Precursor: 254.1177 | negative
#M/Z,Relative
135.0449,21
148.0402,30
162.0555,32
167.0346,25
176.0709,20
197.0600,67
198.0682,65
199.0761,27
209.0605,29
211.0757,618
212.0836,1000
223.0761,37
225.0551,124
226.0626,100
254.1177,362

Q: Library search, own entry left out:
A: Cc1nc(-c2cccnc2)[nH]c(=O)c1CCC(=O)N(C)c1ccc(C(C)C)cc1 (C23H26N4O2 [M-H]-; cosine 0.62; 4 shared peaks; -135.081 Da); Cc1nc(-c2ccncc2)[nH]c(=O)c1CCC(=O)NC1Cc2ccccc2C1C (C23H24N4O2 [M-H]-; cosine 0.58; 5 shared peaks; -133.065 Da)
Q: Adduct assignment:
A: [M-H]-
Q: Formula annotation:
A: C16H17NO2
Q: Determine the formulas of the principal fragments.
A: 223.0761 C15H11O2-, 212.0836 C14H12O2-, 211.0757 C14H11O2-, 198.0682 C13H10O2-, 197.0600 C13H9O2-
Q: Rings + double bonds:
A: 9
Q: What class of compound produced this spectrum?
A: Benzazepines
Q: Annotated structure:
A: Oc1cc2c(cc1O)C(c1ccccc1)CNCC2
Q: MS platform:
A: Orbitrap ID-X
Q: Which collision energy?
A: NCE 45
